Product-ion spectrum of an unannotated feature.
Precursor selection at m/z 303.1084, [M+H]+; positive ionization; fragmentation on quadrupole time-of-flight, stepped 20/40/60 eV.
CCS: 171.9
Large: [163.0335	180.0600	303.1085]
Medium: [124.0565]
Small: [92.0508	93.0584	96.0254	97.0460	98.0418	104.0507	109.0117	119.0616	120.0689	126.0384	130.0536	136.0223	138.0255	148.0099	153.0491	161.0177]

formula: C15H15FN4S
groups: aniline nitrogen, pyridine, thiophene, pyrimidine, aryl fluoride
name: N-[(1R)-1-(5-fluoropyridin-3-yl)ethyl]-5,6-dimethylthieno[2,3-d]pyrimidin-4-amine
smiles: Cc1sc2ncnc(NC(C)c3cncc(F)c3)c2c1C
